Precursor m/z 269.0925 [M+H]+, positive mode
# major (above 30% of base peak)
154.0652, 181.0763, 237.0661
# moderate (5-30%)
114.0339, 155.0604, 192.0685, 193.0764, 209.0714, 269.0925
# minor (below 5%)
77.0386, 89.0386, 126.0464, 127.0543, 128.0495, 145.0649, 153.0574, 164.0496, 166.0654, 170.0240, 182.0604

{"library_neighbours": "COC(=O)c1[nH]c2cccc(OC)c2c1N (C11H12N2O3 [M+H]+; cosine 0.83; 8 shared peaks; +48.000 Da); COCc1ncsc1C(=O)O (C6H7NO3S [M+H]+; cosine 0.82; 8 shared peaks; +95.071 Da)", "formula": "C15H12N2O3", "neutral_losses": "CH4O (methanol) to 237.0661", "class": "Organoheterocyclic compounds > Isoquinolines and derivatives > Isoquinolones and derivatives", "groups": "ester, methoxy, benzene ring, pyridine", "smiles": "COC(=O)c1[nH]c(=O)c2ccccc2c1-c1ccc[nH]1", "instrument": "Orbitrap ID-X, MSn scans merged into one pseudo-MS2", "collision_energy": "NCE 15/20/40/60 merged"}
